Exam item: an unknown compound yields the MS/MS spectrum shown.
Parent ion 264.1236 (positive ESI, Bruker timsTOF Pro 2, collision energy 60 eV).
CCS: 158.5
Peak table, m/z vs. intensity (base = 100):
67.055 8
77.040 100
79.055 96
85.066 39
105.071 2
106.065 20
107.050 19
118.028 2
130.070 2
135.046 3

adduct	[M+H]+
formula	C14H17NO4
smiles	CC1CCC(C(=O)NC(C(=O)O)c2ccccc2)O1
name	2-[(5-methyloxolan-2-yl)formamido]-2-phenylacetic acid
